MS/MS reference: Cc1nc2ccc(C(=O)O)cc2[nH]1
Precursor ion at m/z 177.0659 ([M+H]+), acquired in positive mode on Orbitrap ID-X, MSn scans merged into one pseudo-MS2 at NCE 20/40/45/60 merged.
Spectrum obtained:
63.0228(29.7) | 65.0385(52.3) |
92.0493(39.6) | 104.0494(23.3) |
131.0603(49.2) (C8H7N2+) | 133.0759(65.8) (C8H9N2+) |
159.0551(17.3) (C9H7N2O+) | 177.0659(100.0) (C9H9N2O2+)
